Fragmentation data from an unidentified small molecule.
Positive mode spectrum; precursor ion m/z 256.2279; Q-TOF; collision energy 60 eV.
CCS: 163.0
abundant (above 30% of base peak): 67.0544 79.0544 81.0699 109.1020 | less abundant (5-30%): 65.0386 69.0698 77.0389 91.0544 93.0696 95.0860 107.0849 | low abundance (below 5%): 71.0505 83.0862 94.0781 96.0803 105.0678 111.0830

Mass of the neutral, [M+H]+ basis: 256.2279 - 1.0073 = 255.2206 Da
Unique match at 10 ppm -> C15H29NO2 (+3.1 ppm, RDBE = 2)
Annotated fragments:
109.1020 C8H13+, loss of C7H17NO2
95.0860 C7H11+, loss of C8H19NO2
93.0696 C7H9+, loss of C8H21NO2
81.0699 C6H9+, loss of C9H21NO2
79.0544 C6H7+, loss of C9H23NO2
77.0389 C6H5+, loss of C9H25NO2
69.0698 C5H9+, loss of C10H21NO2
67.0544 C5H7+, loss of C10H23NO2
65.0386 C5H5+, loss of C10H25NO2
Candidate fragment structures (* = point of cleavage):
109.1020 *CC1(*)CCC(C)CC1
95.0860 *C1(*)CCC(C)CC1
93.0696 *C1(*)CCC(C)CC1
81.0699 *CCC(C)CC*
What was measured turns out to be CC1CCC(O)(CNC(C)C2CCOCC2)CC1, i.e. C15H29NO2.
